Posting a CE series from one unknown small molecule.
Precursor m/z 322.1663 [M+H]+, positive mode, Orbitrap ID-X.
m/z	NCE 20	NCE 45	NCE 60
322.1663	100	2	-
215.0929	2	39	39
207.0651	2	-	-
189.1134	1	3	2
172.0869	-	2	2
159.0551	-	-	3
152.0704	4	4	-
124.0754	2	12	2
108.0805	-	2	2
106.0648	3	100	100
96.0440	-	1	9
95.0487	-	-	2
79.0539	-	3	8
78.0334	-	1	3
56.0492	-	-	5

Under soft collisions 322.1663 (C18H20N5O+) leads; under hard collisions 106.0648 (C7H8N+) leads.
1. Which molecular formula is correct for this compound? C18H19N5O
2. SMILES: CCc1cccnc1C(=O)Nc1cccc(-c2nnc(C)n2C)c1
